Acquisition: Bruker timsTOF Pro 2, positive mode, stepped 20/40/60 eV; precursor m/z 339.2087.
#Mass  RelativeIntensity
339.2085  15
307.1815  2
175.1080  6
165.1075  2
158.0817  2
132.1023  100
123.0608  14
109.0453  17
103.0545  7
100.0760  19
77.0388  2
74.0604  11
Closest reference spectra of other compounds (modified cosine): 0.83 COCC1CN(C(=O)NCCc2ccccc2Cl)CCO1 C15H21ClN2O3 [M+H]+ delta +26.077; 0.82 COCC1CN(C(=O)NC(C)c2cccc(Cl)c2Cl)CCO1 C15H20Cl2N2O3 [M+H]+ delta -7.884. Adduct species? [M+H]+. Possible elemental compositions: C18H27FN2O3 (+2.5 ppm), C16H29F3N2S (+3.2 ppm), C16H24F2N6 (-4.8 ppm), C13H30N4O4S (+7.8 ppm); 30 CHNOPSFCl formulas within 10 ppm. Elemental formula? C18H27FN2O3. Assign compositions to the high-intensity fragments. 175.1080 C7H15N2O3+, 132.1023 C6H14NO2+, 109.0453 C7H6F+, 100.0760 C5H10NO+, 74.0604 C3H8NO+. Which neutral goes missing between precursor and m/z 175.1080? C11H13F. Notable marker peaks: 109.0453 = fluorobenzyl; 100.0760 = methylene-morpholinium. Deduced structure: COCC1CN(C(=O)NC(c2cccc(F)c2)C(C)(C)C)CCO1. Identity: N-[1-(3-fluorophenyl)-2,2-dimethylpropyl]-2-(methoxymethyl)morpholine-4-carboxamide.
